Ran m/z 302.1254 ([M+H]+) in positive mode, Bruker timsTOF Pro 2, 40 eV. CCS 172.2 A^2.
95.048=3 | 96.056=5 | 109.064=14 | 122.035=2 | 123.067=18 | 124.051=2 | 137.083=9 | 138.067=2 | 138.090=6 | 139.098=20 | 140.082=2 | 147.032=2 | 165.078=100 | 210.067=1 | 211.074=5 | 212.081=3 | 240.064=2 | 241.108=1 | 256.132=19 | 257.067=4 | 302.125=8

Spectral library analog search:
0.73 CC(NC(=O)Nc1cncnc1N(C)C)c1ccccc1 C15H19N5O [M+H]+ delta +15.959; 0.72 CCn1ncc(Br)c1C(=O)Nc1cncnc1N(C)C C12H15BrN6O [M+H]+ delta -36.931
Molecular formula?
C14H15N5O3
Which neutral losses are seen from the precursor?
NO2 (a nitro radical) to 256.132
How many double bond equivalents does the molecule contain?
10
Annotated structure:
c1(N(C)C)ncncc1NC(=O)Cc1ccc([N+](=O)[O-])cc1
Name:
N-[4-(dimethylamino)pyrimidin-5-yl]-2-(4-nitrophenyl)acetamide
